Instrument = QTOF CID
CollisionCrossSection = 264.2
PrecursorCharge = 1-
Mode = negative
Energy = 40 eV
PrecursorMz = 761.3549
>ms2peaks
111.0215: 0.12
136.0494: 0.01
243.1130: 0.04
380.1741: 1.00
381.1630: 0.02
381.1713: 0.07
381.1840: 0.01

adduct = [2M-H]-
formula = C20H23N5O3
rdbe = 12
groups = amide; methoxy; benzene ring; morpholine; pyrazole
name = 3-[1-(3-methoxyphenyl)-3,5-dimethyl-1H-pyrazol-4-yl]-4-(1H-pyrazole-3-carbonyl)morpholine
smiles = COc1cccc(-n2nc(C)c(C3COCCN3C(=O)c3cc[nH]n3)c2C)c1
